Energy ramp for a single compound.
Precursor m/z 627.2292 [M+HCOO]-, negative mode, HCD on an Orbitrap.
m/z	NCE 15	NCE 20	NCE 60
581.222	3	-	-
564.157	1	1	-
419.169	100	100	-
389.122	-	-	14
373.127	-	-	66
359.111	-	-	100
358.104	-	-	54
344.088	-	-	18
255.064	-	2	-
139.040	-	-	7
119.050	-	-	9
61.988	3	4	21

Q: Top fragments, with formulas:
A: 389.122 C20H21O8-; 373.127 C20H21O7-; 359.111 C19H19O7-; 358.104 C19H18O7-; 344.088 C18H16O7-
Q: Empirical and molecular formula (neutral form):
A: C28H38O13
Q: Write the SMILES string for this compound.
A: COc1cc(C2c3cc(OC)c(OC4OC(CO)C(O)C(O)C4O)c(OC)c3CC(CO)C2CO)cc(OC)c1O
